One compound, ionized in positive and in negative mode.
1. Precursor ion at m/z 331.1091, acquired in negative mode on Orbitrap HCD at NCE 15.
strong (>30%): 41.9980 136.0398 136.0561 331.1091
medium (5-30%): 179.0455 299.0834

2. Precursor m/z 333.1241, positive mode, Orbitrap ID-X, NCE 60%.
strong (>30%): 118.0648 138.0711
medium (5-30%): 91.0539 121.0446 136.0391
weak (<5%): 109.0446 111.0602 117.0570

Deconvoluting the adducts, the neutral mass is 332.1164 from 331.1091 as [M-H]-; 332.1168 from 333.1241 as [M+H]+.
- what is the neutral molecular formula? C17H17FN2O4
- Determine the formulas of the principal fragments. from the [M-H]- precursor, 299.0834 C16H12FN2O3-, 179.0455 C8H7N2O3-, 136.0561 C8H7FN-, 136.0398 C7H6NO2-, 41.9980 CNO-
- Structure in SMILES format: COC(CNC(=O)Nc1ccc2c(c1)OCO2)c1cccc(F)c1
